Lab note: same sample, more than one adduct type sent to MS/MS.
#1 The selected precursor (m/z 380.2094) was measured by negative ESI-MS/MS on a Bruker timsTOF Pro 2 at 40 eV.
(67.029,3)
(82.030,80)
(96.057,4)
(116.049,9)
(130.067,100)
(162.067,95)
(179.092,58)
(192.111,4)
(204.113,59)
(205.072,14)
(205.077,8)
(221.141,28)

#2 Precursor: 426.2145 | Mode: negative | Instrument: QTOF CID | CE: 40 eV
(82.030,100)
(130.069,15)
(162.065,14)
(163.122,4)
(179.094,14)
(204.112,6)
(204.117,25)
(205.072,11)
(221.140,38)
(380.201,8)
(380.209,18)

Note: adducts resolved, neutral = 381.2167 from 380.2094 as [M-H]-; 381.2163 from 426.2145 as [M+HCOO]-.
- MolecularFormula: C21H27N5O2
- Formula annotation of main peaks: from the [M+HCOO]- precursor, 380.209 C21H26N5O2-; 204.117 C11H14N3O-; 179.094 C8H11N4O-; 130.069 C9H8N-; 82.030 C4H4NO-
- Resolved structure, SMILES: c1(C2NC(=O)CCC2NC(=O)N2Cc3ccccc3C2C)ccnn1C(C)C
